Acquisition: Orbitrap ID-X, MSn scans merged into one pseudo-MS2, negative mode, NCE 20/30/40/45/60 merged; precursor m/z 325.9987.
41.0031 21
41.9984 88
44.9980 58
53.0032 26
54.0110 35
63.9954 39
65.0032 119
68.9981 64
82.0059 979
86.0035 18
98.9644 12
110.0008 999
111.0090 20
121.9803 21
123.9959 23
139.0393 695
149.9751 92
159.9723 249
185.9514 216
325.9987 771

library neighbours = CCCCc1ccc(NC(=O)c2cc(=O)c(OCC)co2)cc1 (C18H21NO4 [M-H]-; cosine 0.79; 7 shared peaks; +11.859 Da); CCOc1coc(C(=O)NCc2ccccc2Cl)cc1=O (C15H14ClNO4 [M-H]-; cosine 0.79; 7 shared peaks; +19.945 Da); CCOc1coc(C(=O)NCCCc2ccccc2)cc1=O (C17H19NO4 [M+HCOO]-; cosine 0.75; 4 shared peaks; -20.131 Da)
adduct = [M-H]-
neutral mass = 327.0065
formula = C14H11Cl2NO4
smiles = CCOc1coc(C(=O)Nc2ccc(Cl)c(Cl)c2)cc1=O
